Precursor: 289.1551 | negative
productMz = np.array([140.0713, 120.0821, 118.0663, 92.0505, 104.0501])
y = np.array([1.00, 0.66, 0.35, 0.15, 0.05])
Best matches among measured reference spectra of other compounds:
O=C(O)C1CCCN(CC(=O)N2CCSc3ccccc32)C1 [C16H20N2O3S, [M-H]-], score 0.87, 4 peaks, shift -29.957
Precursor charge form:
[M-H]-
Candidate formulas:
C11H23ClN6O (+0.7 ppm), C16H22N2O3 (-2.3 ppm), C16H25ClF2 (+3.8 ppm), C13H23FN2O4 (-6.2 ppm); 14 CHNOPSFCl formulas within 10 ppm
Which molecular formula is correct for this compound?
C16H22N2O3
What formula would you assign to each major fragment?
140.0713 C7H10NO2-, 120.0821 C8H10N-, 118.0663 C8H8N-, 104.0501 C7H6N-, 92.0505 C6H6N-
Deduced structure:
C(C(=O)N(CC)c1ccccc1)N1CCCCC1C(=O)O
Which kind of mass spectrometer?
Bruker timsTOF Pro 2
Energy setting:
40 eV
CCS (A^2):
172.7
